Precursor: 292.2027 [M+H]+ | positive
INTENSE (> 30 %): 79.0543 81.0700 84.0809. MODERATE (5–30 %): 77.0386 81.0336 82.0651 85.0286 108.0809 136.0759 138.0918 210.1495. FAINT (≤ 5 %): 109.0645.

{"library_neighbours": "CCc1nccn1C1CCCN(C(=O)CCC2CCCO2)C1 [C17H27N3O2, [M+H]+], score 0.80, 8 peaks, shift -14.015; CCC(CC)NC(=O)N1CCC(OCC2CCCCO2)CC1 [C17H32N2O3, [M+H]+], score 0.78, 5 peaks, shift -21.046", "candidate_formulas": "C16H25N3O2 (+2.6 ppm), C13H29N3O2S (-9.0 ppm), C11H23F2N7 (-9.9 ppm); 9 CHNOPSFCl formulas within 10 ppm", "formula": "C16H25N3O2", "fragments": "138.0918 C8H12NO+; 85.0286 C4H5O2+; 84.0809 C5H10N+; 81.0700 C6H9+; 79.0543 C6H7+", "smiles": "Cc1cnn(CC2CCCN2C(=O)CCC2CCCO2)c1", "instrument": "Bruker timsTOF Pro 2", "collision_energy": "60 eV", "ccs": "167.7"}
